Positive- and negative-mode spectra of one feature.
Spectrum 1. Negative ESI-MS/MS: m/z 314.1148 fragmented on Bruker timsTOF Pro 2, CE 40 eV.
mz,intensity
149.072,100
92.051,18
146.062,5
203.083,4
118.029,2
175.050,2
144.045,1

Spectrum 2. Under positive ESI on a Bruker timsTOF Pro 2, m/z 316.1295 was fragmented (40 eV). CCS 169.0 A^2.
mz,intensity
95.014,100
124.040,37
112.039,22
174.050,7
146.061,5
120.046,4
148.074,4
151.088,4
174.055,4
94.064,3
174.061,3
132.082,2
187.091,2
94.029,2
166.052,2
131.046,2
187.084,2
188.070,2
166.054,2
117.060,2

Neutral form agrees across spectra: 315.1221 from 314.1148 as [M-H]-; 315.1222 from 316.1295 as [M+H]+.
1. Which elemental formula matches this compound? C16H17N3O4
2. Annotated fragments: from the [M-H]- precursor, 203.083 C11H11N2O2-, 149.072 C8H9N2O-, 146.062 C9H8NO-, 92.051 C6H6N-
3. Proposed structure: CNC(=O)c1cccc(NC(=O)CCNC(=O)c2ccco2)c1
